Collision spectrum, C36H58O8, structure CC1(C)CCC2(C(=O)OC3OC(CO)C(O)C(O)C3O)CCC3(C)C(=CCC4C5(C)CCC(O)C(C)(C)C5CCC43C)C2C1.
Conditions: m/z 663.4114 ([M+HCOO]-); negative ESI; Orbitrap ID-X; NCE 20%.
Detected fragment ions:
44.9977   7.0
101.0238   2.5
119.0343   3.1
161.0446   2.6
207.0500   28.4
455.3525   100.0
617.4052   7.7
663.4112   17.2
